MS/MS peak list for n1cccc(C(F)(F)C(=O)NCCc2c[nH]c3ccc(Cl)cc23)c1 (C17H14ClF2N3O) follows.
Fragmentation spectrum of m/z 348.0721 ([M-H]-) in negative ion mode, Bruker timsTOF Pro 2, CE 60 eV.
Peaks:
intense (> 30 %): m/z 128.0326 [C6H4F2N-]
moderate (5–30 %): m/z 88.0181 [C6H2N-],131.0251 [C7H3N2O-],143.0244 [C8H3N2O-]
Ion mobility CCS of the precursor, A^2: 197.6
